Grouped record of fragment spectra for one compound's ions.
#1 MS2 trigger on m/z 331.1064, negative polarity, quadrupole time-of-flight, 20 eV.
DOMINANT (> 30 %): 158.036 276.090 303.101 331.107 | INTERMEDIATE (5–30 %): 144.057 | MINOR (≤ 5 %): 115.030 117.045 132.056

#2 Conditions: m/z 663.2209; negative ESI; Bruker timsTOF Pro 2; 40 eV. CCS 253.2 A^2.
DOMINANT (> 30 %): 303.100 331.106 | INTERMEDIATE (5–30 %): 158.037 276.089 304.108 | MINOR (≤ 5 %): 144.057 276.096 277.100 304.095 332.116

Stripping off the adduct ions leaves 332.1137 from 331.1064 as [M-H]-; 332.1141 from 663.2209 as [2M-H]-.
Provide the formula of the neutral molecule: C16H12N8O. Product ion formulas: from the [2M-H]- precursor, 331.106 C16H11N8O-; 144.057 C8H6N3-. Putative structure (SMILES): O=C(Nc1cccc(-n2cnnn2)c1)c1ccc(-n2cncn2)cc1.
